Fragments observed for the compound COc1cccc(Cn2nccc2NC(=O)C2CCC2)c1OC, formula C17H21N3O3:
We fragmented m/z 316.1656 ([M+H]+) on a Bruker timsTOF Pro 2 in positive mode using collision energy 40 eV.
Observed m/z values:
s 30-100%: 136.053
m 5-30%: 91.055 [C7H7+]; 135.045 [C8H7O2+]; 151.076 [C9H11O2+]
w 0-5%: 123.082 [C8H11O+]; 121.065 [C8H9O+]
CCS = 177.6
